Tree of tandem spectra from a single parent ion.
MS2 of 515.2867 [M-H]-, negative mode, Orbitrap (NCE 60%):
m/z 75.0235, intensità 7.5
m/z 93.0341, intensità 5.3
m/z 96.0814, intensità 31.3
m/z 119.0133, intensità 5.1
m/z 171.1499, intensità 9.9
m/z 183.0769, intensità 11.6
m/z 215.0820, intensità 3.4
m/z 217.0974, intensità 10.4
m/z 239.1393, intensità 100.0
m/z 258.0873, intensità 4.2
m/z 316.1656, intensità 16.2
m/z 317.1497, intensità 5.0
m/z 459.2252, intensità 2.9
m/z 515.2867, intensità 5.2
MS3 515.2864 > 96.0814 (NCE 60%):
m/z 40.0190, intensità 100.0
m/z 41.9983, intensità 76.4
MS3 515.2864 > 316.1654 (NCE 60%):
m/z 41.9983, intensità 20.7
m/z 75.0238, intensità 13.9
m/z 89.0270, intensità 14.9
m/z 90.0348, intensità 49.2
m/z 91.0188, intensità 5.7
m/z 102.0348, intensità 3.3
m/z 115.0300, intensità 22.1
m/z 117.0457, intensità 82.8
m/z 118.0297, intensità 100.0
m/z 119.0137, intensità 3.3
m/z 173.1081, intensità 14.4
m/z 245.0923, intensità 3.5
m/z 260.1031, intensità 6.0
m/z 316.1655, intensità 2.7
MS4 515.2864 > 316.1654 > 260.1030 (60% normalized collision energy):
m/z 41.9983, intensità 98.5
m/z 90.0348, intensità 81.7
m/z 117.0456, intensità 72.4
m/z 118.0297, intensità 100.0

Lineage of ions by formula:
C27H39N4O6- -(C21H29N3O6)-> C6H10N-
C27H39N4O6- -(C10H17NO3)-> C17H22N3O3- -(C4H8)-> C13H14N3O3-
Best-fit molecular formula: C27H40N4O6. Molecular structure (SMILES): CCCCN1C(=O)C(=CC=CC2C(=O)N(CCCC)C(=O)N(CCCC)C2=O)C(=O)N(CCCC)C1=O. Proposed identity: DiBAC4(3).
